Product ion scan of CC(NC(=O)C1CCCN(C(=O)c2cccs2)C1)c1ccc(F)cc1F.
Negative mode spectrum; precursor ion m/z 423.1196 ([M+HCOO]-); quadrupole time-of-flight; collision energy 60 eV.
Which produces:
strong (>30%): 137.041 93.014 [C6H2F-] 82.996 [C4H3S-] 80.050 [C5H6N-]
medium (5-30%): 163.045 162.037 149.029 113.021 [C6H3F2-]
